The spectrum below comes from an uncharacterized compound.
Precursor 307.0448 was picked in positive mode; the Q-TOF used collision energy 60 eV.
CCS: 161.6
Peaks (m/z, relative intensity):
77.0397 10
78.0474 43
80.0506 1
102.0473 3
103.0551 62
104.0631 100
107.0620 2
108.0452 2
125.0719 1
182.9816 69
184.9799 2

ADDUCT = [M+H]+
FORMULA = C14H15BrN2O
GROUPS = alcohol, aniline nitrogen, benzene ring, pyridine, aryl bromide
SMILES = Cc1ccc(CNc2ccc(CO)cn2)c(Br)c1
